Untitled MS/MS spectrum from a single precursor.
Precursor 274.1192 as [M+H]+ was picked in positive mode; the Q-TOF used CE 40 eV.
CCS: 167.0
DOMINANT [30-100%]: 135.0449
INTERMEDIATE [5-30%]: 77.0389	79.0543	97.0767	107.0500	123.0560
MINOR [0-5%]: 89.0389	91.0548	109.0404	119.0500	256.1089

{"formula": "C14H15N3O3", "smiles": "Cc1cc(C(=O)NCc2cccc(C(=O)O)c2)n(C)n1"}
